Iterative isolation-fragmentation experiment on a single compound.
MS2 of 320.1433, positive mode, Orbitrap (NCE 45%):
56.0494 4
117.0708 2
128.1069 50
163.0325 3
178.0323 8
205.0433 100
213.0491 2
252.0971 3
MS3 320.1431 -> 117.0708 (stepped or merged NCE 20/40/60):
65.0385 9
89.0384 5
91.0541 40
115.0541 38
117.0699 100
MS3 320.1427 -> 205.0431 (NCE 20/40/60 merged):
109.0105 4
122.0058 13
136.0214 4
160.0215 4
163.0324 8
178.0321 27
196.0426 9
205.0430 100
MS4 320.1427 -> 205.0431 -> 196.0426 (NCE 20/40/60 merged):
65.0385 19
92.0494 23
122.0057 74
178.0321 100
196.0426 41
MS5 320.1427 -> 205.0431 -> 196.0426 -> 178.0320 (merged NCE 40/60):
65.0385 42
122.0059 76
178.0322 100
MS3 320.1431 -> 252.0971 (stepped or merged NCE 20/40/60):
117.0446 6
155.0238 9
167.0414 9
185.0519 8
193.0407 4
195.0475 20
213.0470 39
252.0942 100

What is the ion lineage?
C16H22N3O2S+ -(C6H13NO)-> C10H9N2OS+
Precursor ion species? [M+H]+. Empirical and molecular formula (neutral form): C16H21N3O2S. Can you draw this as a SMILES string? CC1OCCN(Cc2nc3sc4c(c3c(=O)[nH]2)CCC4)C1C.
